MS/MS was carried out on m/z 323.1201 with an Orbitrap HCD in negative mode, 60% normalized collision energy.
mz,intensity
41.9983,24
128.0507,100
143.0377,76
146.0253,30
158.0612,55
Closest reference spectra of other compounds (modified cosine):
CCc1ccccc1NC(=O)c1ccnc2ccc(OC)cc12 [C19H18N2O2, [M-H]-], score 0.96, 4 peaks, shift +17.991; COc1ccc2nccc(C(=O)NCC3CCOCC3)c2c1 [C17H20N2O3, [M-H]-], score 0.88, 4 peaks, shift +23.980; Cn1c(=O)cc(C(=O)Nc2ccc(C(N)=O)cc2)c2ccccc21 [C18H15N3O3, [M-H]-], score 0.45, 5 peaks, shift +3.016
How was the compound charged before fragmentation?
[M-H]-
Determine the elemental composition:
C19H17FN2O2
The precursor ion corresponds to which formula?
C19H16FN2O2-
Contained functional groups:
amide; methoxy; benzene ring; pyridine; aryl fluoride
Structure, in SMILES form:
COc1ccc2nccc(C(=O)NCCc3ccc(F)cc3)c2c1
